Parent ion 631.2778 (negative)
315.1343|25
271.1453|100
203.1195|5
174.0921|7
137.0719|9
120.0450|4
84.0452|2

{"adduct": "[2M-H]-", "formula": "C17H20N2O4", "groups": "carboxylic acid, amide, benzene ring, piperidine", "smiles": "O=C(O)c1ccc(C(=O)NC2CCN(C(=O)C3CC3)CC2)cc1", "name": "4-[(1-cyclopropanecarbonylpiperidin-4-yl)carbamoyl]benzoic acid", "instrument": "Bruker timsTOF Pro 2", "collision_energy": "60 eV", "ccs": "262.2"}
